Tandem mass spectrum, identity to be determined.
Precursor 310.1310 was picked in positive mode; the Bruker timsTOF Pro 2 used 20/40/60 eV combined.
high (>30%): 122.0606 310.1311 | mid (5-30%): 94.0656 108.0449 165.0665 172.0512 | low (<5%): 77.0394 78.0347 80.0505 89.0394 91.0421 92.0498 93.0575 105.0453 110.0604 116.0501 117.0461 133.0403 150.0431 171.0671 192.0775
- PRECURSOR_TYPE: [M+H]+
- What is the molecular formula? C16H15N5O2
- Deduced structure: COc1ccc(CNC(=O)c2cnn(-c3ccccc3)n2)cn1
